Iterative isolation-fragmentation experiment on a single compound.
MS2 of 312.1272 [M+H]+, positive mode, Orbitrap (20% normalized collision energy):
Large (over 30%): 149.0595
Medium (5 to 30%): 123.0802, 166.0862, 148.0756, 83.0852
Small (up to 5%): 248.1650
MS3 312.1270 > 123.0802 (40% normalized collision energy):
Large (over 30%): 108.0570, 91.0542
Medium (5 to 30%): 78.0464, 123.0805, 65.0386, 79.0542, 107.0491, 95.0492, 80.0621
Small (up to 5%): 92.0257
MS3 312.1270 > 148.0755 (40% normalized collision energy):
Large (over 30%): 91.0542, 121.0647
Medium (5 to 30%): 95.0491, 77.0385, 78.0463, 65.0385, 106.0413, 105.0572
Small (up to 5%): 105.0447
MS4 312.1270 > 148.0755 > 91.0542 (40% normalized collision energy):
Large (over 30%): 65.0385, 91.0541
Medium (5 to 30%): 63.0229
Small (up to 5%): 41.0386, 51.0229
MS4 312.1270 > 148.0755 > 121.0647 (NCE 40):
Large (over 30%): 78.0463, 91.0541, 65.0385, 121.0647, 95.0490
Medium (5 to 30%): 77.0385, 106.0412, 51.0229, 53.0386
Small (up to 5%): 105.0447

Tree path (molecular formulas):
C15H22NO4S+ -(C7H11NO3S)-> C8H11O+
C15H22NO4S+ -(C6H12O3S)-> C9H10NO+ -(C2H3NO)-> C7H7+
C15H22NO4S+ -(C6H12O3S)-> C9H10NO+ -(CHN)-> C8H9O+
- What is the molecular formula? C15H21NO4S
- Propose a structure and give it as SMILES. Cc1cc(OC)ccc1C(=O)NS(=O)(=O)C1CCCCC1
